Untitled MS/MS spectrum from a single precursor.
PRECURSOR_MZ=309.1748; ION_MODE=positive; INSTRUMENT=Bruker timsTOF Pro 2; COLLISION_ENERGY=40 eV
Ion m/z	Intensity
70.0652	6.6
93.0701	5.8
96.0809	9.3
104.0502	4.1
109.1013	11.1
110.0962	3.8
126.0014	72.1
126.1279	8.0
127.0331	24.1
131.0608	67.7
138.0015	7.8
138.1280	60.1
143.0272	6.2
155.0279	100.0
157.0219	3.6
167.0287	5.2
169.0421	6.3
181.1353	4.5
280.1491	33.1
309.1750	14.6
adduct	[M+H]+
formula	C15H24N4OS
groups	amide; primary amine; secondary amine; piperidine; pyrrolidine; thiazole
smiles	CC1CC2(CCNCC2)CN1C(=O)c1csc(CCN)n1
